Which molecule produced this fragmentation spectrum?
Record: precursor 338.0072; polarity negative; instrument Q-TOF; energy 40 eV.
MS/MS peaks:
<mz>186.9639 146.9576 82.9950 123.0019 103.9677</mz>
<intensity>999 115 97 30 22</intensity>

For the [M-H]- case the neutral comes to 338.0072 + 1.0073 = 339.0145 Da.
Accurate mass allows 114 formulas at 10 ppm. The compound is C13H10FN3O3S2 (-0.8 ppm, 10 rings plus double bonds).
Interpretation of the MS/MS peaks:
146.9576 C4H3O2S2-, loss of C9H6FN3O
82.9950 C4H3S-, loss of C9H6FN3O3S
Explained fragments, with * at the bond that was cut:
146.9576 *S(=O)(=O)c1ccsc1
82.9950 *c1ccsc1
Structure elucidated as Cc1ccc(F)cc1-c1nnc(NS(=O)(=O)c2ccsc2)o1; its formula is C13H10FN3O3S2.
